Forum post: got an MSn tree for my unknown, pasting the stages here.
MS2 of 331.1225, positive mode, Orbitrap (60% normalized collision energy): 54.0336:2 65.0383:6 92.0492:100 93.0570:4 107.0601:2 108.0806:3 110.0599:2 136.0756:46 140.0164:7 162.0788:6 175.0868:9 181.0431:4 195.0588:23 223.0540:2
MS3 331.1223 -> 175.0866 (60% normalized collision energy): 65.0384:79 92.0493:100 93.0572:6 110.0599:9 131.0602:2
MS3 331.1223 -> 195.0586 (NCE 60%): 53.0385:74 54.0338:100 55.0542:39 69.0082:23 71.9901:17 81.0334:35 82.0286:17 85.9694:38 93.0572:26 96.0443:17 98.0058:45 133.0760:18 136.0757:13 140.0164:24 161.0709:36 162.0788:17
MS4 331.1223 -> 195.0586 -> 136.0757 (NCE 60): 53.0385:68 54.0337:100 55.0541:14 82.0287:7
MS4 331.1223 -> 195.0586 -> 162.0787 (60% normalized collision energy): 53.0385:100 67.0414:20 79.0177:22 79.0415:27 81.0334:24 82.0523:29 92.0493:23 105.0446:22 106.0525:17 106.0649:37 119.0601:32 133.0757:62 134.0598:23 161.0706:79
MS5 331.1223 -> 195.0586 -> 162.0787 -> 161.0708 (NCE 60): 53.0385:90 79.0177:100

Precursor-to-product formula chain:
C16H19N4O2S+ -(C6H8N2OS)-> C10H11N2O+
C16H19N4O2S+ -(C7H8N2O)-> C9H11N2OS+ -(CHNS)-> C8H10NO+
C16H19N4O2S+ -(C7H8N2O)-> C9H11N2OS+ -(HS)-> C9H10N2O+ -(H)-> C9H9N2O+
{"adduct": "[M+H]+", "formula": "C16H18N4O2S", "smiles": "CCc1cc(=O)n2c(n1)SCC2CC(=O)NCc1ccncc1"}
